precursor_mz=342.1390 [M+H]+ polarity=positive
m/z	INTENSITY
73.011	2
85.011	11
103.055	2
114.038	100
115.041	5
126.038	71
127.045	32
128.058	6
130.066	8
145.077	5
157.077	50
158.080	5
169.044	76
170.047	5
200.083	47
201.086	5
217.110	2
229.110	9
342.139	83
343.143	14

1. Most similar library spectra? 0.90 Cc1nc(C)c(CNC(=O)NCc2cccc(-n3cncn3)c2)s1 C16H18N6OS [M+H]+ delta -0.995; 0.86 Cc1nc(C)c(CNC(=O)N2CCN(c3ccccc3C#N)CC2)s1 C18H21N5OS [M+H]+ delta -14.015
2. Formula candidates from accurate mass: C13H22ClF2N3O3 (-0.2 ppm), C17H19N5OS (+2.0 ppm), C16H18F3N3O2 (-9.9 ppm); 54 CHNOPSFCl formulas within 10 ppm
3. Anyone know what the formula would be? C17H19N5OS
4. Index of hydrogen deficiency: 11
5. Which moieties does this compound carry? urea; benzene ring; pyrazole; thiazole
6. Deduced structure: Cc1nc(C)c(CNC(=O)NCc2ccc(-n3cccn3)cc2)s1
7. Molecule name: 3-[(2,4-dimethyl-1,3-thiazol-5-yl)methyl]-1-{[4-(1H-pyrazol-1-yl)phenyl]methyl}urea
8. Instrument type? Bruker timsTOF Pro 2
9. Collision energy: stepped 20/40/60 eV
10. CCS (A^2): 167.4
